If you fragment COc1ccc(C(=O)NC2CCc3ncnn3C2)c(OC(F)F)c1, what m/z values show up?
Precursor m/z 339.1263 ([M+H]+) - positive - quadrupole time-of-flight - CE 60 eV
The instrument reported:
+++, over 30% at m/z 95.030 / 110.017 / 122.072 [C6H8N3+] / 153.035.
++, 5 to 30% at m/z 77.039 [C6H5+] / 78.034 [C5H4N+] / 97.045 / 151.040 [C8H7O3+].
CCS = 176.2
